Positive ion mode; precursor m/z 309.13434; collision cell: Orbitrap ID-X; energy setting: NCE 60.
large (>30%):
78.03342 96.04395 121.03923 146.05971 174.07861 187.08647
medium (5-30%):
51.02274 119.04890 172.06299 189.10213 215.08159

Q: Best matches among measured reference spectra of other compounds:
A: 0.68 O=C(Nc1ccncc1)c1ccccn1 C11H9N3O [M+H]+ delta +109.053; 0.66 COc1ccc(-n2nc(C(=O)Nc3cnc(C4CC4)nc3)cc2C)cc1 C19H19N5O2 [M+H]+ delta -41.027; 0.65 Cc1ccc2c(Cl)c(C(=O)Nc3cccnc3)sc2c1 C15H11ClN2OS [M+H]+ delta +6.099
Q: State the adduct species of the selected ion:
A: [M+H]+
Q: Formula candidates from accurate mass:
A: C17H16N4O2 (-0.9 ppm), C9H20N6O4S (+1.3 ppm), C10H13FN10O (+4.2 ppm), C14H22F2O3S (+4.2 ppm); 20 CHNOPSFCl formulas within 5 ppm
Q: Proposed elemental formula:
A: C17H16N4O2
Q: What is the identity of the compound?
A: EiM08-38451
Q: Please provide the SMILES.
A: COc1ccc(-c2cc(C(=O)Nc3ccccn3)n(C)n2)cc1
